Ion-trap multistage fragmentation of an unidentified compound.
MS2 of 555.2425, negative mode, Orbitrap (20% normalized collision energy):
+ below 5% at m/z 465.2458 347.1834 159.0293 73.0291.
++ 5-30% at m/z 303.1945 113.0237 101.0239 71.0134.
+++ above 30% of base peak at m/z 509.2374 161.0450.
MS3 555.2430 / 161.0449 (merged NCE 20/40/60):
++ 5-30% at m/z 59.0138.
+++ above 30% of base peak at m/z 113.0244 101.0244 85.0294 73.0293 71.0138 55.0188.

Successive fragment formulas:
C27H39O12-, minus C21H30O7 gives C6H9O5-
adduct	[M+HCOO]-
formula	C26H38O10
class	Terpene glycosides
smiles	C=C1CCC2C(C)(CO)C(OC3OC(CO)C(O)C(O)C3O)CCC2(C)C1C(=O)CC1=CCOC1=O
